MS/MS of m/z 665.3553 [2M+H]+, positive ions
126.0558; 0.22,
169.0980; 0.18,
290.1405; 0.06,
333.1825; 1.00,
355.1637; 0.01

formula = C18H24N2O4
groups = amide, lactam, benzene ring
smiles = CN1CC(C(=O)NCCOc2cccc3c2OC(C)(C)C3)CC1=O
name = N-{2-[(2,2-dimethyl-2,3-dihydro-1-benzofuran-7-yl)oxy]ethyl}-1-methyl-5-oxopyrrolidine-3-carboxamide
instrument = Bruker timsTOF Pro 2
collision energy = stepped 20/40/60 eV
ccs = 250.6
